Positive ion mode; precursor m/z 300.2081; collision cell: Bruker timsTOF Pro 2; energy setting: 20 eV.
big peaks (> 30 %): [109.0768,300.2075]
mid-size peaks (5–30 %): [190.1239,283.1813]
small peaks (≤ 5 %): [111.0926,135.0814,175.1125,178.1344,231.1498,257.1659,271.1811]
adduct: [M+H]+
neutral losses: H3N (ammonia) to 283.1813
formula: C18H25N3O
smiles: CCOc1ccc(C2CCCN2Cc2cc(C)nn2C)cc1
name: 5-{[2-(4-ethoxyphenyl)pyrrolidin-1-yl]methyl}-1,3-dimethyl-1H-pyrazole
